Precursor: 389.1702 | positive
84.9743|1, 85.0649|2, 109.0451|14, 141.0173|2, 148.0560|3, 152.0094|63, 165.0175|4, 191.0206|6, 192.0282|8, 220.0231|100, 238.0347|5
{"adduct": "[M+H]+", "candidate_formulas": "C21H25FN2O2S (+2.2 ppm), C13H30ClN4O5P (-3.4 ppm), C16H25F5N2OS (+5.5 ppm), C16H23F3N6S (-7.2 ppm), C15H30FO8P (-8.5 ppm); 112 CHNOPSFCl formulas within 10 ppm", "formula": "C21H25FN2O2S", "diagnostic_ions": "109.0451 = fluorobenzyl", "smiles": "n1c(C(=O)N(CC2CCCO2)C2CCCC2)csc1Cc1cccc(F)c1", "name": "N-cyclopentyl-2-[(3-fluorophenyl)methyl]-N-[(oxolan-2-yl)methyl]-1,3-thiazole-4-carboxamide", "instrument": "Bruker timsTOF Pro 2", "collision_energy": "60 eV", "ccs": "191.6"}
